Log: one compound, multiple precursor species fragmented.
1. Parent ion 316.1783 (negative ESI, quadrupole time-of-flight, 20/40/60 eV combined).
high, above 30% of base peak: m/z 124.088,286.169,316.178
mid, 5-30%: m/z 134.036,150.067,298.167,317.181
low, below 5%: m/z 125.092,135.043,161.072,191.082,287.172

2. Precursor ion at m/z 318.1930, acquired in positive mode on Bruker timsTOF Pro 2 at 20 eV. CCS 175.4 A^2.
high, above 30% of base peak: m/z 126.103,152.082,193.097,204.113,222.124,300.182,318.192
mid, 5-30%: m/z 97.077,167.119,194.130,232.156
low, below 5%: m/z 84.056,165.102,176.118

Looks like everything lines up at 317.1856 from 316.1783 as [M-H]-; 317.1857 from 318.1930 as [M+H]+ neutral.
- Anyone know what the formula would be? C16H23N5O2
- Peak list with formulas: from the [M-H]- precursor, 298.167 C16H20N5O-; 286.169 C15H20N5O-; 150.067 C7H8N3O-; 134.036 C6H4N3O-; 124.088 C6H10N3-
- Deduced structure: Cc1c(C2OCCC2C(=O)Nc2cc(C(C)C)n[nH]2)cnn1C
